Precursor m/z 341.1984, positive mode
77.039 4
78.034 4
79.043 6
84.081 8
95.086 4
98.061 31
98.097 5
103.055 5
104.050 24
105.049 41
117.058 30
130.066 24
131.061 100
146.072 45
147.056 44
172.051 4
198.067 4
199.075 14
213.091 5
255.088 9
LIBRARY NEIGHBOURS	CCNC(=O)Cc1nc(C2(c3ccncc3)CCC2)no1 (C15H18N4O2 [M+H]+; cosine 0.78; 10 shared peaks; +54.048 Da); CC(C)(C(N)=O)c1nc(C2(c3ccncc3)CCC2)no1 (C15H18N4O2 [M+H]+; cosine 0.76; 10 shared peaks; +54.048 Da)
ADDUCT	[M+H]+
NEUTRAL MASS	340.1899
FORMULA	C19H24N4O2
SMILES	CC(C)CC1(c2nc(C3(c4ccncc4)CCC3)no2)CCNC1=O
INSTRUMENT	Bruker timsTOF Pro 2
COLLISION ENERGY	60 eV
